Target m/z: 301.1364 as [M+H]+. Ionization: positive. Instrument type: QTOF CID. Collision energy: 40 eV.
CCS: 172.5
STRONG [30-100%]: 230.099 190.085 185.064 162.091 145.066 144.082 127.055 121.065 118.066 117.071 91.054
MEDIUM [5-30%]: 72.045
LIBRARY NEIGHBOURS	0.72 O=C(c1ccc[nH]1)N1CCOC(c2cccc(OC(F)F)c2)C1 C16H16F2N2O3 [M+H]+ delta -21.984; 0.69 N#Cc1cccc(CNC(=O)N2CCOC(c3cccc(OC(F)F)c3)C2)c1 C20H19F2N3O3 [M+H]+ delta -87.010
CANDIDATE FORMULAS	C9H16N8O4 (-1.1 ppm), C14H18F2N2O3 (+1.9 ppm), C19H21ClO (+3.4 ppm), C15H25O2PS (-7.2 ppm), C7H21FN8S2 (-7.8 ppm); 35 CHNOPSFCl formulas within 10 ppm
FORMULA	C14H18F2N2O3
FRAGMENTS	230.099 C11H14F2NO2+, 162.091 C10H12NO+, 91.054 C7H7+
RDBE	6
SMILES	c1c(OC(F)F)cccc1C1CN(C(=O)C(C)N)CCO1
